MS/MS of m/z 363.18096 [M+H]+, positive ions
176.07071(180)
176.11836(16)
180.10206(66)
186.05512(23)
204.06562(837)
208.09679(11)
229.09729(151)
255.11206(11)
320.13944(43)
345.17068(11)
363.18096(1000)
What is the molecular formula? C21H22N4O2. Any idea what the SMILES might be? COc1nc(C(=O)N2CCN(c3cnccc3C)CC2)cc2ccccc12. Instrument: Orbitrap ID-X. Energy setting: NCE 20.
